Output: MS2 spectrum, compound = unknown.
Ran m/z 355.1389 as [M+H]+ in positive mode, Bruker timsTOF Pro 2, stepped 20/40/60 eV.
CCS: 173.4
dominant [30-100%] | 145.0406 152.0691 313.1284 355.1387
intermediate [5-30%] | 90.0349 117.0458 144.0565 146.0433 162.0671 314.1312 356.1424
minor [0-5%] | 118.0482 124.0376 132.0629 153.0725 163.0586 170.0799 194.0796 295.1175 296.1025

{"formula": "C16H17F3N4O2", "smiles": "CC(=O)N1CC(NC(=O)c2cn3ccccc3n2)CCC1C(F)(F)F"}
